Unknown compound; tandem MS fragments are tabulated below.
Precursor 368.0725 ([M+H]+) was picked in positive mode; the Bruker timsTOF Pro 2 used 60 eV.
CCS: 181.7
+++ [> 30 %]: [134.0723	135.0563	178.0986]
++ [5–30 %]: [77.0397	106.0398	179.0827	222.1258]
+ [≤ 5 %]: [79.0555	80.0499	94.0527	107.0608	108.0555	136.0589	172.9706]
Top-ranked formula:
C14H18BrN5O2
What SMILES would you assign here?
CC1Cc2c(C(=O)NCCn3cc(Br)cn3)n[nH]c2C(C)O1
Name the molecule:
rac-(5R,7S)-N-[2-(4-bromo-1H-pyrazol-1-yl)ethyl]-5,7-dimethyl-1H,4H,5H,7H-pyrano[3,4-c]pyrazole-3-carboxamide
